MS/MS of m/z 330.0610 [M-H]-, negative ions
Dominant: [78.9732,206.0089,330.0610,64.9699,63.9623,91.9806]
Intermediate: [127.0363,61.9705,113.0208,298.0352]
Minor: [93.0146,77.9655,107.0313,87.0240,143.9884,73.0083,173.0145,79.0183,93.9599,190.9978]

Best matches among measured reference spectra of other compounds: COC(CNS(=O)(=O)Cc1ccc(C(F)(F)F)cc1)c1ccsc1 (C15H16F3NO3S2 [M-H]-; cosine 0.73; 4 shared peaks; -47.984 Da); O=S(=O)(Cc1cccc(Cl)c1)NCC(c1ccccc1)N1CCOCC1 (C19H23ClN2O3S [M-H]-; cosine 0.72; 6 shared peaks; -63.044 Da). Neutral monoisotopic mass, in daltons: 331.0690. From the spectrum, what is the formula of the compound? C14H15F2NO4S. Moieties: methoxy; sulfonamide; benzene ring; furan; aryl fluoride. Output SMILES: COC(CNS(=O)(=O)Cc1cc(F)cc(F)c1)c1ccco1. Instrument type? Orbitrap ID-X, MSn scans merged into one pseudo-MS2. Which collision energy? stepped or merged NCE 20/30/40/60.
